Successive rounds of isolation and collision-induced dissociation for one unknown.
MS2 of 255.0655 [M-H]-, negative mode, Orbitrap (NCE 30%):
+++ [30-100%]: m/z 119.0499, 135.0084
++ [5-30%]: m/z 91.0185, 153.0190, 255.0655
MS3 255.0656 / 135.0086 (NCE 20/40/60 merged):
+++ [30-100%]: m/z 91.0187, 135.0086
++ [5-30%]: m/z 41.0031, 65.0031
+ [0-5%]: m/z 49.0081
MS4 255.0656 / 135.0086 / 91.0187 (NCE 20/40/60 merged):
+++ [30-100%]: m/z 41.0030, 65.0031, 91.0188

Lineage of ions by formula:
C15H11O4-, minus C8H8O gives C7H3O3-, minus CO2 gives C6H3O-
{"formula": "C15H12O4", "smiles": "O=C(C=Cc1ccc(O)cc1)c1ccc(O)cc1O", "name": "isoliquiritigenin"}
